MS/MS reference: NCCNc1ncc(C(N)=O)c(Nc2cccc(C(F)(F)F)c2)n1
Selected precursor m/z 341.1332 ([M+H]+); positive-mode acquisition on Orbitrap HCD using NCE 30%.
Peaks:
# W (<5%)
298.092 [C12H11F3N5O+]
# M (5-30%)
281.065 [C12H8F3N4O+], 341.134 [C14H16F3N6O+]
# S (>30%)
307.081 [C14H10F3N4O+], 324.107 [C14H13F3N5O+]
